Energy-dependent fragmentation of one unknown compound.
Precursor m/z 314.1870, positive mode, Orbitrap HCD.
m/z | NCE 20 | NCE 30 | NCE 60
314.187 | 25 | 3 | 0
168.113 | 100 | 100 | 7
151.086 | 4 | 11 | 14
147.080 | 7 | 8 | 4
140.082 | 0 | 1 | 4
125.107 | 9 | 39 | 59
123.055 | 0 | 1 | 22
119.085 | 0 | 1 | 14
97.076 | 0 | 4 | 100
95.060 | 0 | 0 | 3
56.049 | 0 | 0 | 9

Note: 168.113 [C8H14N3O+] is the top peak at low CE, replaced by 97.076 [C5H9N2+] once the energy is high.
ADDUCT: [M+H]+
FRAGMENTS: 168.113 C8H14N3O+, 151.086 C8H11N2O+, 125.107 C7H13N2+, 123.055 C6H7N2O+, 119.085 C9H11+, 97.076 C5H9N2+
FORMULA: C18H23N3O2
SMILES: c12ccc(C)c(C)c1OCC2NC(=O)c1c(C)nn(CC)c1C
